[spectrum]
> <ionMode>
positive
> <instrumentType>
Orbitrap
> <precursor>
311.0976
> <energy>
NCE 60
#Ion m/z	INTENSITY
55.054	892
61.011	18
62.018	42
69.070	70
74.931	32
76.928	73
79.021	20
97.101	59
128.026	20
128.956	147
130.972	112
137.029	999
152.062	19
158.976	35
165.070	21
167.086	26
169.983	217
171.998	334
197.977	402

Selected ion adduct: [M+H]+. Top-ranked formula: C15H19ClN2OS. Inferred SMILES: Cn1c(C(=O)NC2CCCCCC2)cc2sc(Cl)cc21.
